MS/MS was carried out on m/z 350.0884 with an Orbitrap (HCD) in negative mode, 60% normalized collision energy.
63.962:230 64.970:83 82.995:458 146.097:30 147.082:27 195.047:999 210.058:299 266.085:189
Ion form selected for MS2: [M-H]-. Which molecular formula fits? C17H21NO3S2. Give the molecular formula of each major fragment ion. 210.058 C10H12NO2S-; 195.047 C10H11O2S-; 82.995 C4H3S-. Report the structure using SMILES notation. C1CCCc2cc(S(=O)(=O)NCC(C)(O)c3cccs3)ccc21.
